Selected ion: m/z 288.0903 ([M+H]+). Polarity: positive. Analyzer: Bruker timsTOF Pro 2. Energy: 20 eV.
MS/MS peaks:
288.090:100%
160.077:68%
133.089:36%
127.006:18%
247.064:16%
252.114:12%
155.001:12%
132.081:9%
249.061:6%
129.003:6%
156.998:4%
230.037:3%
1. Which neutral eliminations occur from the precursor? ClH (hydrogen chloride) to 252.114
2. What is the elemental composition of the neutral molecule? C15H14ClN3O
3. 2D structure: c1(C)ncc(Cl)c(C(=O)N2CCCc3ccccc32)n1
